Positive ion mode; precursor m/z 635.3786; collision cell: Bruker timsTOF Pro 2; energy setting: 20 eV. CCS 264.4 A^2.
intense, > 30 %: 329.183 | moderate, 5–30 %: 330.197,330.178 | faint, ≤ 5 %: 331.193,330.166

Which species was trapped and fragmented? [2M+Na]+
Elemental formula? C17H26N2O3
